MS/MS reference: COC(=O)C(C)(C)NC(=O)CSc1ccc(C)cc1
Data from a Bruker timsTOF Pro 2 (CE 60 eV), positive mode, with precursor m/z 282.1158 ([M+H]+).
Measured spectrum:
strong (>30%): 73.0650 [C4H9O+] 77.0389 [C6H5+] 91.0542 [C7H7+] 93.0700 [C7H9+] 137.0420 [C8H9S+]
medium (5-30%): 105.0702 122.0178 [C7H6S+]
